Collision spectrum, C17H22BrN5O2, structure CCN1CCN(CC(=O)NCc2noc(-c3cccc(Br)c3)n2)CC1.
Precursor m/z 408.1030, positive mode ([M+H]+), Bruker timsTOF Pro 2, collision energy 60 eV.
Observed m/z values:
70.0659:32[C4H8N+] 82.0662:3[C5H8N+] 83.0615:7[C4H7N2+] 84.0817:100[C5H10N+] 97.0770:11[C5H9N2+] 98.0844:31[C5H10N2+] 111.0920:2[C6H11N2+] 112.0999:23[C6H12N2+] 127.1237:33[C7H15N2+] 154.9486:2[C6H4Br+] 182.9453:4
